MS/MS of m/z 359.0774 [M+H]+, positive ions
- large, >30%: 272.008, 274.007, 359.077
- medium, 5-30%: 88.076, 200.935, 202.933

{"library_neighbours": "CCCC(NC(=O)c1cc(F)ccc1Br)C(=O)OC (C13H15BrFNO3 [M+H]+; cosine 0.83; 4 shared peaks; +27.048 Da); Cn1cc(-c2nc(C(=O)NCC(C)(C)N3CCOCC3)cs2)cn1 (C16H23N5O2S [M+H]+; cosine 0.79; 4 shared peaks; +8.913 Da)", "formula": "C15H20BrFN2O2", "precursor_ion": "C15H21BrFN2O2+", "neutral_losses": "C4H9NO (morpholine) to 272.008", "groups": "amide; tertiary amine; benzene ring; morpholine; aryl fluoride; aryl bromide", "smiles": "CC(C)(CNC(=O)c1ccc(F)cc1Br)N1CCOCC1", "name": "2-bromo-4-fluoro-N-[2-methyl-2-(morpholin-4-yl)propyl]benzamide", "instrument": "Bruker timsTOF Pro 2", "collision_energy": "20 eV", "ccs": "170.0"}
